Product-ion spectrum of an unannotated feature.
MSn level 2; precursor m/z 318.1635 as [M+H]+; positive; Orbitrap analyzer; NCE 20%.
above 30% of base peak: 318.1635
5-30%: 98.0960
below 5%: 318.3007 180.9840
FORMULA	C17H23N3OS
SMILES	N#Cc1c(NC(=O)CN2CCCCC2)sc2c1CCCCC2
